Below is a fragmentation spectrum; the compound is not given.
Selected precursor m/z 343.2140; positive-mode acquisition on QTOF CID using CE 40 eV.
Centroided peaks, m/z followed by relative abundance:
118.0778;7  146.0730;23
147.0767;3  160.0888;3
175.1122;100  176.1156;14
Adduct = [M+H]+
Formula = C19H26N4O2
Groups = amide, benzene ring, piperidine
Smiles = CCC(C)(C)c1ccc(C(=O)N2CCC(c3nc(=O)[nH][nH]3)CC2)cc1
